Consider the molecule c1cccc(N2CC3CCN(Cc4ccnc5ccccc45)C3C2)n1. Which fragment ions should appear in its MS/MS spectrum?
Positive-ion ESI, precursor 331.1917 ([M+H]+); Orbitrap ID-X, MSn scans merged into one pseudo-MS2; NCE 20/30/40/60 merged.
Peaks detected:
107.0602=7
115.0542=6
130.0650=19
142.0650=17
145.0759=14
156.0807=23
167.0730=5
192.0807=6
193.0886=12
194.0964=36
202.1338=8
208.1122=9
221.1075=9
235.1231=5
237.1387=100
331.1916=34
